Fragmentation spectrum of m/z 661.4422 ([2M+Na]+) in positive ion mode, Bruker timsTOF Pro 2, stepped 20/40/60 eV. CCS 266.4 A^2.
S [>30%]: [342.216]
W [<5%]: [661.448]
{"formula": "C18H29N3O2", "fragments": "342.216 C18H29N3NaO2+"}
